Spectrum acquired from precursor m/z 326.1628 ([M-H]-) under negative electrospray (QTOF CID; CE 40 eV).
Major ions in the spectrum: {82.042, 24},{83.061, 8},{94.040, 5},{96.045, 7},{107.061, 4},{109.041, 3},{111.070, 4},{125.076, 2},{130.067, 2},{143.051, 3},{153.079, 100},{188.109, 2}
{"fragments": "153.079 C6H9N4O-; 96.045 C5H6NO-; 94.040 C4H4N3-; 83.061 C4H7N2-; 82.042 C3H4N3-", "formula": "C17H21N5O2", "rdbe": "10", "smiles": "CC(=O)N1CCc2ccccc2C1CC(=O)NCc1cnnn1C"}
